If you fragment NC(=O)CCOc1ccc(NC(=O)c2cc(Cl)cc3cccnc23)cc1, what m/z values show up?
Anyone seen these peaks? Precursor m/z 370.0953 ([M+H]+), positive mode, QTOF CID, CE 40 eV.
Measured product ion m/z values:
> 30 %: m/z 190.0064 [C10H5ClNO+]
5–30 %: m/z 162.0111 [C9H5ClN+] 281.0480 [C16H10ClN2O+] 352.0847 [C19H15ClN3O2+]
